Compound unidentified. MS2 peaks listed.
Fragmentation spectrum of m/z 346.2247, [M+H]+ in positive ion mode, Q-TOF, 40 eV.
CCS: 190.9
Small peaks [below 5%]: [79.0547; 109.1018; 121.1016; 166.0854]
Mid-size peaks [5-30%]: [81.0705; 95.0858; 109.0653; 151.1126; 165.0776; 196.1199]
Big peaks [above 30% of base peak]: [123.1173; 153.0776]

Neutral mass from [M+H]+: 346.2247 - 1.0073 = 345.2174 Da.
Got 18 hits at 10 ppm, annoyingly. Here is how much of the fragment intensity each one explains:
C15H28FN5O3 -0.6 ppm, 97%
C18H27N5O2 +2.7 ppm, 100%
C18H35NOS2 +4.1 ppm, 100%
Fragment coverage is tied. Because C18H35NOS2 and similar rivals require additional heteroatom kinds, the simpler C18H27N5O2 is chosen (+2.7 ppm; RDBE 8).
The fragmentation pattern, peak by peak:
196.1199 C8H14N5O+, loss of C10H14O
165.0776 C7H9N4O+, loss of C11H19NO
153.0776 C6H9N4O+, loss of C12H19NO
151.1126 C10H15O+, loss of C8H13N5O
123.1173 C9H15+, loss of C9H13N5O2
95.0858 C7H11+, loss of C11H17N5O2
81.0705 C6H9+, loss of C12H19N5O2
Annotation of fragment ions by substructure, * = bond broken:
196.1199 *N(C)Cc1nnc2n1CCN(C)C2=O
165.0776 *Cc1nnc2n1CCN(C)C2=O
153.0776 *c1nnc2n1CCN(C)C2=O
151.1126 *C(=O)C1C(C=C(C)C)C1(C)C
The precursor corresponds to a C18H27N5O2 species with structure CC(C)=CC1C(C(=O)N(C)Cc2nnc3n2CCN(C)C3=O)C1(C)C.
